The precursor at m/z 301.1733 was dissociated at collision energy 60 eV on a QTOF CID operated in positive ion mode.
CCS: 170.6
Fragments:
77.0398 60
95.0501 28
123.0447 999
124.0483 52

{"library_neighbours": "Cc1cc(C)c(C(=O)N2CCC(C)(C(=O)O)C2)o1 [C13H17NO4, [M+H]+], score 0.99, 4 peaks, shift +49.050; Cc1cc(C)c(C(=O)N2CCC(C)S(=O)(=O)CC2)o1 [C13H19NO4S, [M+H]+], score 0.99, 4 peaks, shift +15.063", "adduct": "[M+H]+", "neutral_mass": "300.1649", "candidate_formulas": "C15H22F2N2O2 (+3.6 ppm), C9H25ClN6O3 (-5.5 ppm), C17H29ClS (-6.1 ppm), C8H19F3N8O (+8.8 ppm), C10H25FN4O3S (+9.6 ppm); 23 CHNOPSFCl formulas within 10 ppm", "formula": "C15H22F2N2O2", "fragments": "123.0447 C7H7O2+", "smiles": "CCC1CN(C(=O)c2occ(C)c2C)CCN1CC(F)F", "name": "1-(2,2-difluoroethyl)-4-(3,4-dimethylfuran-2-carbonyl)-2-ethylpiperazine"}
